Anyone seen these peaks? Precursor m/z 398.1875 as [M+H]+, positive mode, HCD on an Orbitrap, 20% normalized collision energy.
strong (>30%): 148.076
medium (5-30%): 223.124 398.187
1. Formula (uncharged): C22H24FN3O3
2. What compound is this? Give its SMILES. O=C(NC1CCN(C(=O)C2NCCOc3ccccc32)CC1)c1ccc(F)cc1
3. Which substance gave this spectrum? 4-fluoro-N-[1-(2,3,4,5-tetrahydro-1,4-benzoxazepine-5-carbonyl)piperidin-4-yl]benzamide
